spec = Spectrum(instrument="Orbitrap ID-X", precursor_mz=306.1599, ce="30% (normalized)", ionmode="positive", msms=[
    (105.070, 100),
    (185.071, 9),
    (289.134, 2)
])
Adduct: [M+H]+
Candidate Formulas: C11H20F5N3O (-0.1 ppm), C19H19N3O (-0.6 ppm), C12H16FN9 (+4.4 ppm), C7H22F2N7O2P (-4.7 ppm); 10 CHNOPSFCl formulas within 5 ppm
Formula: C19H19N3O
Precursor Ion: C19H20N3O+
Groups: amide; benzene ring; imidazole
Smiles: c1cc(C)cc(C(=O)NCc2ccc(-n3ccnc3)cc2)c1C
Name: N-{[4-(1H-IMIDAZOL-1-YL)PHENYL]METHYL}-2,5-DIMETHYLBENZAMIDE
